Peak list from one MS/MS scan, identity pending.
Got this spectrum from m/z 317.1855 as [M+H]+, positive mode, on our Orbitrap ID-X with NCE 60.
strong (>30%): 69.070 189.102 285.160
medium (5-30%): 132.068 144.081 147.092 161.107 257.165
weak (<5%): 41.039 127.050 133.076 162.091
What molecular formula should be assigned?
C18H24N2O3
So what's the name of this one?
N-[1-(2-METHOXYETHYL)-2-OXO-1,2,3,4-TETRAHYDROQUINOLIN-6-YL]CYCLOPENTANECARBOXAMIDE
Structure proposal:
COCCN1C(=O)CCc2cc(NC(=O)C3CCCC3)ccc21
